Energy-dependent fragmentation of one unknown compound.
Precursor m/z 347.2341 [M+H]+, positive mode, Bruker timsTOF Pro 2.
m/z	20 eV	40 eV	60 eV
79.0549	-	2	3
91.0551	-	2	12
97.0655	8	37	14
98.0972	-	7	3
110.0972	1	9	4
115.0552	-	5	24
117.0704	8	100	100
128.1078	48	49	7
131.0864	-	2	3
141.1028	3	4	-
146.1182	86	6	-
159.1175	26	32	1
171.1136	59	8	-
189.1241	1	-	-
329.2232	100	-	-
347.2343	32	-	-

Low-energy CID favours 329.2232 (C20H29N2O2+), whereas high-energy CID favours 117.0704 (C9H9+).
Molecular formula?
C20H30N2O3
Report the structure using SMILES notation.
CC1CCCc2ccccc2C1NC(=O)N(C)CC1(O)CCOCC1
